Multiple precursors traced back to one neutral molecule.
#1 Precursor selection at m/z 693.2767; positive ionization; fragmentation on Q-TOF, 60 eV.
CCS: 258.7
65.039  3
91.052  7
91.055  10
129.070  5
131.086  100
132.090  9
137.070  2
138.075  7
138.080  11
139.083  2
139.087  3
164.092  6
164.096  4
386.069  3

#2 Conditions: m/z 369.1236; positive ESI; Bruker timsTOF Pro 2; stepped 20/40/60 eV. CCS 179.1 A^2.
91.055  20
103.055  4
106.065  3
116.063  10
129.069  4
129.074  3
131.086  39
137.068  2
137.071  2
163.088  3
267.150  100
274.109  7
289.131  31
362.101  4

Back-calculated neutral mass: 346.1347 from 693.2767 as [2M+H]+; 346.1344 from 369.1236 as [M+Na]+.
1. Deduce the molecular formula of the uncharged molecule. C18H22N2O3S
2. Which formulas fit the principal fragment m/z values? from the [M+Na]+ precursor, 289.131 C17H18N2NaO+, 267.150 C17H19N2O+, 131.086 C10H11+, 116.063 C9H8+, 91.055 C7H7+
3. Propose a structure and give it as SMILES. COc1cc(NC2CC(c3ccccc3)C2)ccc1NS(C)(=O)=O
